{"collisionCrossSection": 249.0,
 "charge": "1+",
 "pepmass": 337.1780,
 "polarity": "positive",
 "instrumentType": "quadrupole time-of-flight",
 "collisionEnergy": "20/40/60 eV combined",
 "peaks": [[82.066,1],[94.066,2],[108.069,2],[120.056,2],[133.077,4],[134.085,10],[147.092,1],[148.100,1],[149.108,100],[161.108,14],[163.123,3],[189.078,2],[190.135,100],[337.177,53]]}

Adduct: [M+H]+
Neutral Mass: 336.1699
Precursor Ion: C18H21N6O+
Fragments: 190.135 C11H16N3+; 161.108 C10H13N2+; 149.108 C9H13N2+; 134.085 C8H10N2+; 133.077 C8H9N2+
Formula: C18H20N6O
Rdbe: 12
Groups: tertiary amine; pyridine; imidazole
Name: 2-[5-({2-cyclopropyl-1-methyl-1H,4H,5H,6H,7H-imidazo[4,5-c]pyridin-5-yl}methyl)-1,2,4-oxadiazol-3-yl]pyridine
Smiles: c1cccnc1-c1noc(CN2CCc3c(nc(C4CC4)n3C)C2)n1
